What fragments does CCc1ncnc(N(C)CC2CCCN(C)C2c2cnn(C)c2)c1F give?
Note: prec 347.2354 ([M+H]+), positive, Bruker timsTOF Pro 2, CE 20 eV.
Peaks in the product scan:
- +++ (over 30%): 168.094 [C8H11FN3+] 192.150 [C11H18N3+] 347.236 [C18H28FN6+]
- ++ (5 to 30%): 135.092 [C8H11N2+]
- + (up to 5%): 95.061 [C5H7N2+] 110.097 [C7H12N+] 149.108 [C9H13N2+]
Ion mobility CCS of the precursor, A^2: 183.0
